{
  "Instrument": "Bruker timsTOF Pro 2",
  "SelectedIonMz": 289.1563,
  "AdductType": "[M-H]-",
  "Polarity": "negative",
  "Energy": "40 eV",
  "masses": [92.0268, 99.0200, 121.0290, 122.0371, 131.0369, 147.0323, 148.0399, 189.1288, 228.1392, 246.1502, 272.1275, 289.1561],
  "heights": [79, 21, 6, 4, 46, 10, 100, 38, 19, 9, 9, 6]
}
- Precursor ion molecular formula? C16H21N2O3-
- What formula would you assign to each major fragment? 189.1288 C13H17O-, 148.0399 C8H6NO2-, 131.0369 C8H5NO-, 99.0200 C3H3N2O2-, 92.0268 C6H4O-
- What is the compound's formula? C16H22N2O3
- In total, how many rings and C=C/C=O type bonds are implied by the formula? 7
- Functional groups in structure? amide, benzene ring
- Proposed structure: NC(=O)CNC(=O)c1cccc(OCC2CCCCC2)c1
